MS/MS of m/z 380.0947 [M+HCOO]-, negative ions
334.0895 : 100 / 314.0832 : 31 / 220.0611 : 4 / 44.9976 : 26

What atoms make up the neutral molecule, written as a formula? C17H15F2NO4
Characteristic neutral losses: CH2O2 (formic acid from the adduct) to 334.0895
Total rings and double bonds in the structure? 10
Top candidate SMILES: CC(O)(CNC(=O)c1ccc(F)cc1F)c1ccc2c(c1)OCO2
Which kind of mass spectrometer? Orbitrap ID-X
Which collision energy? 20% (normalized)
